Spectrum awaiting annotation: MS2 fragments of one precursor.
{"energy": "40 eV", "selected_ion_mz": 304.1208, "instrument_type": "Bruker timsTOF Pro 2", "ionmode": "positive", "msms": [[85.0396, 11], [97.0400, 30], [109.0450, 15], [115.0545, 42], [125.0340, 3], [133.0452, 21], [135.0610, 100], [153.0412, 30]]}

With [M+H]+ as the ion type, we get M = 304.1208 - 1.0073 = 303.1135.
Mass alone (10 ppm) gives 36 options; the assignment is C14H14FN5O2, error +1.2 ppm, RDBE 10.
Interpreting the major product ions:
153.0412 C5H5N4O2+, loss of C9H10FN
135.0610 C9H8F+, loss of C5H7N5O2
133.0452 C9H6F+, loss of C5H9N5O2
115.0545 C9H7+, loss of C5H8FN5O2
109.0450 C7H6F+, loss of C7H9N5O2; fluorobenzyl
Which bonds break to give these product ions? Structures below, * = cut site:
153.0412 *C(=O)c1cn(CC(N)=O)nn1
135.0610 *CCC(*)c1ccccc1F
133.0452 *CCC(*)c1ccccc1F
109.0450 *C(*)c1ccccc1F
Solution: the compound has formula C14H14FN5O2 and SMILES NC(=O)Cn1cc(C(=O)N2CCC2c2ccccc2F)nn1.
